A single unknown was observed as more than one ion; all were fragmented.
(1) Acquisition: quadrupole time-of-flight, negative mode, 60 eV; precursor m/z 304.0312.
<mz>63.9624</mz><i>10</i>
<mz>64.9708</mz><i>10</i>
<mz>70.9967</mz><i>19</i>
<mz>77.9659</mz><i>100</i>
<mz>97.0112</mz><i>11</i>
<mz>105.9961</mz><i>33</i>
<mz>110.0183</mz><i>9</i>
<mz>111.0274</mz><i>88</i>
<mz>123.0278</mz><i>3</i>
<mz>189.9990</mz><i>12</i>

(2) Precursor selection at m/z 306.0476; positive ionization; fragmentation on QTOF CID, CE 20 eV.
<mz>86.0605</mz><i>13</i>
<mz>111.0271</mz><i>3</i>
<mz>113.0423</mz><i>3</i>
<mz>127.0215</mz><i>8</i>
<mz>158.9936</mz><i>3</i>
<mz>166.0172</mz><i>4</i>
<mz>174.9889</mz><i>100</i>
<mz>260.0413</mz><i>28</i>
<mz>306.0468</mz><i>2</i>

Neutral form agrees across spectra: 305.0385 from 304.0312 as [M-H]-, 305.0403 from 306.0476 as [M+H]+.
Which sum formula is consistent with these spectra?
C11H15NO5S2
Write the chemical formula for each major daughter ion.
from the [M-H]- precursor, 189.9990 C6H8NO2S2-, 111.0274 C6H7S-, 105.9961 C2H4NO2S-, 97.0112 C5H5S-, 77.9659 NO2S-
Can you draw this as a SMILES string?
C1CN(S(=O)(=O)c2sc(C)cc2C)CC(C(=O)O)O1
